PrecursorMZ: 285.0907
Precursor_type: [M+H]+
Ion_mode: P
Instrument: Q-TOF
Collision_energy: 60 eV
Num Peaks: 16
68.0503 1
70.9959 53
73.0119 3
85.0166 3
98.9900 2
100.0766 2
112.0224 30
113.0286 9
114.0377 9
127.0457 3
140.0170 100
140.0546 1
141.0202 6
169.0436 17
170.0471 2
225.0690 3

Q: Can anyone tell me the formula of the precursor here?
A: C12H17N2O4S+
Q: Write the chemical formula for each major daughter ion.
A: 169.0436 C7H9N2OS+; 140.0170 C6H6NOS+; 114.0377 C5H8NS+; 112.0224 C5H6NS+
Q: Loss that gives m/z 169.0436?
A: C5H8O3
Q: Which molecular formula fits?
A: C12H16N2O4S
Q: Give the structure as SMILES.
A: COC1(C(=O)O)CCN(C(=O)c2sc(C)nc2C)C1
